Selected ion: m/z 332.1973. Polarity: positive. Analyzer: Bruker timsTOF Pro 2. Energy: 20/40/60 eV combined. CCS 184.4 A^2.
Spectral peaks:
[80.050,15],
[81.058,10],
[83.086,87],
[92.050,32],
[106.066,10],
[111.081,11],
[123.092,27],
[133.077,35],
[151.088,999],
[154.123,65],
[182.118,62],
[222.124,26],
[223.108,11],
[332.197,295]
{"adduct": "[M+H]+", "precursor_ion": "C18H26N3O3+", "fragments": "182.118 C10H16NO2+, 154.123 C9H16NO+, 151.088 C8H11N2O+, 133.077 C8H9N2+, 92.050 C6H6N+, 83.086 C6H11+", "formula": "C18H25N3O3", "rdbe": "8", "smiles": "Cc1ccc2c(n1)OCCN2C(=O)C(C)NC(=O)C1CCCCC1", "name": "N-[(2S)-1-{6-methyl-1H,2H,3H-pyrido[2,3-b][1,4]oxazin-1-yl}-1-oxopropan-2-yl]cyclohexanecarboxamide"}
